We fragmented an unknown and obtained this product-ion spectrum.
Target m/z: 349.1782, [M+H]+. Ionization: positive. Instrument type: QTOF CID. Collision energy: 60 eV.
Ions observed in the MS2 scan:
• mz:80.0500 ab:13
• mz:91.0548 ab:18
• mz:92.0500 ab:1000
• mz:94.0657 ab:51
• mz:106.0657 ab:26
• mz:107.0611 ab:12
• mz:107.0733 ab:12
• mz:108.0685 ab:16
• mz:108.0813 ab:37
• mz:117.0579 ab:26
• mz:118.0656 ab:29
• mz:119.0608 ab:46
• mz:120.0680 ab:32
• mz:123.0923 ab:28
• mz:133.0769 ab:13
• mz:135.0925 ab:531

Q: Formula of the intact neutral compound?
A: C19H20N6O
Q: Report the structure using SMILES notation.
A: c1cccc(NC(=O)c2ccc(NCc3cccnc3N(C)C)nn2)c1
Q: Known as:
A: 6-({[2-(dimethylamino)pyridin-3-yl]methyl}amino)-N-phenylpyridazine-3-carboxamide
